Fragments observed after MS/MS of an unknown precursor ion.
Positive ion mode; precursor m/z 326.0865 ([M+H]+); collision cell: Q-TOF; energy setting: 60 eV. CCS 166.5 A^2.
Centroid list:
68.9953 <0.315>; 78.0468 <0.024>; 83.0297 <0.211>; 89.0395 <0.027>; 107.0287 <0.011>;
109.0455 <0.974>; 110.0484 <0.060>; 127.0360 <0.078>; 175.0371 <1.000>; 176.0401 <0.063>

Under [M+H]+, neutral M equals 326.0865 - 1.0073 = 325.0792 Da.
My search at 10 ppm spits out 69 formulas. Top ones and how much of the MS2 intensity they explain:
C13H10F3N5O2 +1.7 ppm, 100%
C10H11F4N5O3 -1.8 ppm, 100%
C8H11ClF3N9 +4.4 ppm, 100%
No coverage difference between C13H10F3N5O2 and C10H11F4N5O3 was observed; formula = C13H10F3N5O2 (+1.7 ppm, RDBE 10).
Fragment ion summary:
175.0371 C8H6F3O+, loss of C5H5N5O
68.9953 CF3+, loss of C12H11N5O2
Annotation: Cn1ncc2c(=O)n(Cc3ccc(OC(F)(F)F)cc3)nnc21, C13H10F3N5O2
